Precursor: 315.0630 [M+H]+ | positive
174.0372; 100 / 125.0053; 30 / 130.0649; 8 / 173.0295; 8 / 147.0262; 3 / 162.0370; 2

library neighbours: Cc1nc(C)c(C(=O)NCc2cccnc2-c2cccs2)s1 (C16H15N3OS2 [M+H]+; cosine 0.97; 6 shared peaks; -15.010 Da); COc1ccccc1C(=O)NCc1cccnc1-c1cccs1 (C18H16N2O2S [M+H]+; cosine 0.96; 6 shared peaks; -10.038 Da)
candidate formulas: C9H12F2N2O8 (-1.4 ppm), C10H16FO8P (-3.1 ppm), C16H14N2OS2 (+3.1 ppm), C8H15F4O6P (+4.7 ppm); 43 CHNOPSFCl formulas within 5 ppm
formula: C16H14N2OS2
rdbe: 11
smiles: c1ccsc1-c1ncccc1CNC(=O)c1cc(C)cs1
instrument: Orbitrap ID-X
collision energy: NCE 45%
